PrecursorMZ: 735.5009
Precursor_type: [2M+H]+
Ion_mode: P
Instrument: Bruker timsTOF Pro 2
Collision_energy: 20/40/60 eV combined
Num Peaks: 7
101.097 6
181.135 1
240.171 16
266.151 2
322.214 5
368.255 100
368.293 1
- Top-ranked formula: C19H33N3O4
- Structure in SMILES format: CCCC(OCC)C(=O)N1CCC(C2NC(=O)CCC2NC(C)=O)CC1
